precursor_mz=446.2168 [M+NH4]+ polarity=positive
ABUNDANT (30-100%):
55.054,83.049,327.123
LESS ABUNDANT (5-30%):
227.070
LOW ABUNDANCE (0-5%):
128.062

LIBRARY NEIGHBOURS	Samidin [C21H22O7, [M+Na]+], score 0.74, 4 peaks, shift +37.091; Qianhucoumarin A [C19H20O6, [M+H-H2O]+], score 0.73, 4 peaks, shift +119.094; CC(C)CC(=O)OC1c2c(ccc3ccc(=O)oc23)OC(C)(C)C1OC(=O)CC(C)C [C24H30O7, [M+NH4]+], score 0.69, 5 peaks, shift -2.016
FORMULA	C24H28O7
FRAGMENTS	327.123 C19H19O5+, 83.049 C5H7O+, 55.054 C4H7+
CLASS	Phenylpropanoids and polyketides > Coumarins and derivatives
NP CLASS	Shikimates and Phenylpropanoids > Coumarins
SMILES	CC=C(C)C(=O)OC1C(OC(=O)CC(C)C)c2c(ccc3ccc(=O)oc23)OC1(C)C
NAME	Praeruptorin E
MAIN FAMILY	Acanthaceae
INSTRUMENT	Orbitrap ID-X, MSn scans merged into one pseudo-MS2
COLLISION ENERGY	stepped or merged NCE 15/20/40/60
